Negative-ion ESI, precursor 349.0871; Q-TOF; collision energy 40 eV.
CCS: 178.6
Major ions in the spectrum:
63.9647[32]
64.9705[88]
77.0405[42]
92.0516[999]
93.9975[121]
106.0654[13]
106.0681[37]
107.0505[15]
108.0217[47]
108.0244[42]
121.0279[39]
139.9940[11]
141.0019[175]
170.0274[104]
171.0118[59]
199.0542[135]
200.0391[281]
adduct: [M-H]-
formula: C16H18N2O5S
groups: carboxylic acid; methoxy; sulfonamide; benzene ring; pyridine
smiles: COc1ccc(C(=O)O)cc1S(=O)(=O)N(C)CCc1cccnc1
